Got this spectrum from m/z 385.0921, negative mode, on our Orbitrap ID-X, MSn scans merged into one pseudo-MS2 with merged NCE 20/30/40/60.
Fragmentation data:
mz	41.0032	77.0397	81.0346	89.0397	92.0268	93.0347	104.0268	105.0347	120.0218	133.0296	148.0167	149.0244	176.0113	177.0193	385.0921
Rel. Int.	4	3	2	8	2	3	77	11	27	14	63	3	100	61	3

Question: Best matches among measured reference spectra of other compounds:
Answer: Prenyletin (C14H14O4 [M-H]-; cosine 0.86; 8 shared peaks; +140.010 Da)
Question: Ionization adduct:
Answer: [M-H]-
Question: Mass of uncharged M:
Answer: 386.1002
Question: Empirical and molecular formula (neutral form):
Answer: C20H18O8
Question: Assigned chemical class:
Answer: Lignans, neolignans and related compounds > Coumarinolignans
Question: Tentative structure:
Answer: COc1cc(C2Oc3cc4oc(=O)ccc4cc3OC2CO)cc(OC)c1O
Question: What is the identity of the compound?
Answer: Moluccanin
Question: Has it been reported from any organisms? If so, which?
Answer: Aleurites moluccanus
